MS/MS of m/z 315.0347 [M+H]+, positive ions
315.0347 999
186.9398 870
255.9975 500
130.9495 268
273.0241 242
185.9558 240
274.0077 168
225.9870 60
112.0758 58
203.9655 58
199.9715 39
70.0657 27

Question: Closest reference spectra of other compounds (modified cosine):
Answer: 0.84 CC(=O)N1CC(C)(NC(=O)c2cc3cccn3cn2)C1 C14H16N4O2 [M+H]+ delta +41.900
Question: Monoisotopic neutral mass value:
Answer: 314.0266
Question: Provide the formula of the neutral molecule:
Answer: C12H15BrN2O3
Question: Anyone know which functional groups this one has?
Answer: amide; furan; aryl bromide
Question: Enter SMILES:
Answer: CC(=O)N1CC(C)(NC(=O)c2cc(C)c(Br)o2)C1
Question: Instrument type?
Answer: Bruker timsTOF Pro 2
Question: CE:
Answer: stepped 20/40/60 eV
Question: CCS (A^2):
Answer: 161.6
